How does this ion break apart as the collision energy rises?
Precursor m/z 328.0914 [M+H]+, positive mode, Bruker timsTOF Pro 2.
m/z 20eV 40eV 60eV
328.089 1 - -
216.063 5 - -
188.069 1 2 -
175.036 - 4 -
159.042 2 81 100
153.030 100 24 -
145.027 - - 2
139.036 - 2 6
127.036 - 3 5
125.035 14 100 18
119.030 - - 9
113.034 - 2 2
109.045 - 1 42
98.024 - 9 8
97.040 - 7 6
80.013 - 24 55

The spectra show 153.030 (C6H5N2O3+) as the strongest signal at low energy, with 159.042 (C8H6F3+) taking its place at high energy.
Main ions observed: 159.042 C8H6F3+; 153.030 C6H5N2O3+; 125.035 C5H5N2O2+; 109.045 C7H6F+
Give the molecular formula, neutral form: C14H12F3N3O3
Proposed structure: c1c(CNC(=O)Cn2[nH]c(=O)ccc2=O)cccc1C(F)(F)F
